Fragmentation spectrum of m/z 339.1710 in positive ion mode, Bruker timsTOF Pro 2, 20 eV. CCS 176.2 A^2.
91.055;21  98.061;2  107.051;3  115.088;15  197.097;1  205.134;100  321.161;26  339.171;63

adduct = [M+H]+
formula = C20H22N2O3
fragments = 321.161 C20H21N2O2+, 205.134 C12H17N2O+, 91.055 C7H7+
neutral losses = H2O (water) to 321.161
smiles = O=C(Cc1ccccc1O)NCC1CC(=O)N(Cc2ccccc2)C1
